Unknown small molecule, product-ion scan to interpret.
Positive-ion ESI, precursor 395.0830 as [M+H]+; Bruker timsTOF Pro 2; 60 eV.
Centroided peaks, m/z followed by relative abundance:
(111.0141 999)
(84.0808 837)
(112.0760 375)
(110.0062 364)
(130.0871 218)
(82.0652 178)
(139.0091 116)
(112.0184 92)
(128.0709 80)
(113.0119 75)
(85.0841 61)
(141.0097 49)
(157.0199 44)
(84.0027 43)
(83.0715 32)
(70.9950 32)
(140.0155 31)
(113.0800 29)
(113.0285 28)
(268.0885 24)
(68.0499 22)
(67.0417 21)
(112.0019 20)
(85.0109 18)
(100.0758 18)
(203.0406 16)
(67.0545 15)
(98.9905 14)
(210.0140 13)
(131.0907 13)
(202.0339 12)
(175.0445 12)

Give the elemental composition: C18H19ClN2O4S. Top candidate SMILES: CC1(C(=O)O)CCN(C(=O)Cc2csc(COc3ccc(Cl)cc3)n2)C1. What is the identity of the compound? 1-(2-{2-[(4-chlorophenoxy)methyl]-1,3-thiazol-4-yl}acetyl)-3-methylpyrrolidine-3-carboxylic acid.
